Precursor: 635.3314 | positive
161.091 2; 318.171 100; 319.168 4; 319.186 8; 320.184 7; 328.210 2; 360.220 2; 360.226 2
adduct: [2M+H]+
formula: C18H23NO4
instrument: Bruker timsTOF Pro 2
collision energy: 20 eV
ccs: 250.2
